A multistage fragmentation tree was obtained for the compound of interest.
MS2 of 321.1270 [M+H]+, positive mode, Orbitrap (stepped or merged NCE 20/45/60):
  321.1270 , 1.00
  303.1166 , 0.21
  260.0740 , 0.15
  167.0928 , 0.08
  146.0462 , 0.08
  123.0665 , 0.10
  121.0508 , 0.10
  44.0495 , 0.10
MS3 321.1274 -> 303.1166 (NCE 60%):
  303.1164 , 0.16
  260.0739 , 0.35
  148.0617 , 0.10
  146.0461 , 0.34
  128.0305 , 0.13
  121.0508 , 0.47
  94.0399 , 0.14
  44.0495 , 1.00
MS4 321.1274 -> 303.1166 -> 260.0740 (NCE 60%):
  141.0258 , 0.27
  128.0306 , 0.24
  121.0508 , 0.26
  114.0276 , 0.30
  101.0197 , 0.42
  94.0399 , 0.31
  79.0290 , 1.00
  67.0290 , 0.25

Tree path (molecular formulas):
C14H15F2N6O+ -(H2O)-> C14H13F2N6+ -(C2H5N)-> C12H8F2N5+
1. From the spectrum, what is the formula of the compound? C14H14F2N6O
2. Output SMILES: Cn1ncc2c(NCCO)nc(Nc3ccc(F)c(F)c3)nc21
